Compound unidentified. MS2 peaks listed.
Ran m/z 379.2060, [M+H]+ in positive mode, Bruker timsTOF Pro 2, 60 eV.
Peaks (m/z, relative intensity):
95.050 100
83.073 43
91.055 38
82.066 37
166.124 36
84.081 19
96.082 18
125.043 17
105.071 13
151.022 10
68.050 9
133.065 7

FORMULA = C20H30N2O3S
GROUPS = amide; secondary amine; benzene ring; pyrrolidine
SMILES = CNCC1CCN(C(=O)C2(S(=O)(=O)c3cc(C)ccc3C)CCCC2)C1
